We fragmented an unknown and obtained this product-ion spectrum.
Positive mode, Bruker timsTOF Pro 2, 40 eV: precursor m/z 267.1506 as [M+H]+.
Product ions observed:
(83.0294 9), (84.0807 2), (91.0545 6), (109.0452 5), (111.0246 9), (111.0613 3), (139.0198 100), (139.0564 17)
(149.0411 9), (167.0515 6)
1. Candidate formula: C14H19FN2O2
2. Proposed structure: CCOc1c(F)cccc1C(=O)N1CCCC(N)C1
